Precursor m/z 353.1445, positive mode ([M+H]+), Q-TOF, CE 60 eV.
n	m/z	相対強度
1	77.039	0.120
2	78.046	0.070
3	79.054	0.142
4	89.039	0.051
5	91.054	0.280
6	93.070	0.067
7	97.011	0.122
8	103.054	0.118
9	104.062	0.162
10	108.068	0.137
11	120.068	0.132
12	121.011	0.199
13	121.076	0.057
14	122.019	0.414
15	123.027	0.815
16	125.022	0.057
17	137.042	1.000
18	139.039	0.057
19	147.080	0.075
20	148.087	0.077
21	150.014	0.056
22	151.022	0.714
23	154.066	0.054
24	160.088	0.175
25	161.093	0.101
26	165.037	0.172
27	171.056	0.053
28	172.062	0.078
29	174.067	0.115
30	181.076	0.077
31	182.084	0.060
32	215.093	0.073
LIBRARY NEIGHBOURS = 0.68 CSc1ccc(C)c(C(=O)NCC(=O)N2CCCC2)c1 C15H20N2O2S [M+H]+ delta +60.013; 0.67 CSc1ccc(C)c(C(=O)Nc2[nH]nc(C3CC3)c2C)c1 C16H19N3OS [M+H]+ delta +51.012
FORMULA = C19H20N4OS
PRECURSOR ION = C19H21N4OS+
FRAGMENTS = 151.022 C8H7OS+; 137.042 C8H9S+; 123.027 C7H7S+
SMILES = c1cc(SC)cc(C(=O)Nc2ccc(-n3nc(C)cc3C)nc2)c1C
NAME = N-[6-(3,5-dimethyl-1H-pyrazol-1-yl)pyridin-3-yl]-2-methyl-5-(methylsulfanyl)benzamide
